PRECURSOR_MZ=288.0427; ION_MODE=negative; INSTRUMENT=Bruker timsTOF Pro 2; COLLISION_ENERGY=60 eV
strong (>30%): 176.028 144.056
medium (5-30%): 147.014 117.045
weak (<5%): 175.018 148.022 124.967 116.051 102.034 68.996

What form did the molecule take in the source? [M-H]-
Elemental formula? C11H10F3N3OS
Molecular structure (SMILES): OC(CSc1nnc(-c2ccccc2)[nH]1)C(F)(F)F
